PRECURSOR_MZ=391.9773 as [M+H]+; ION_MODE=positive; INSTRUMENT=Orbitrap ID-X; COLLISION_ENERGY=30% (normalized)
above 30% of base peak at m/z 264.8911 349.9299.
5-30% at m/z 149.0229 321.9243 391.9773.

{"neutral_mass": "390.9697", "formula": "C11H11ClIN5O", "fragments": "349.9299 C8H6ClIN5O+, 264.8911 C7H3ClIO+", "smiles": "CCCn1nnc(NC(=O)c2cc(I)ccc2Cl)n1"}
